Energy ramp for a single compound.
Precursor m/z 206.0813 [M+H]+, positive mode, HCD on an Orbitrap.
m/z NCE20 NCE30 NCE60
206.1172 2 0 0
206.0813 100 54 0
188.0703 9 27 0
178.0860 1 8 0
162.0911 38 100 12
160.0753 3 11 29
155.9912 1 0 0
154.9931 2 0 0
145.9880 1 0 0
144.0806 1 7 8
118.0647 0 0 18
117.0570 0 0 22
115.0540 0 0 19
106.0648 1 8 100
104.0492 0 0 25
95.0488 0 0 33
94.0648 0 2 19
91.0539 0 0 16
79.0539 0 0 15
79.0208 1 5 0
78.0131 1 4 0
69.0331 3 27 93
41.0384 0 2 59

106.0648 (C7H8N+) becomes the base peak at high energy, while 206.0813 (C11H12NO3+) holds that role at low energy.
FORMULA: C11H11NO3
SMILES: O=C(O)c1ccc(N2CCCC2=O)cc1
NAME: 4-(2-Oxo-pyrrolidin-1-yl)-benzoic acid
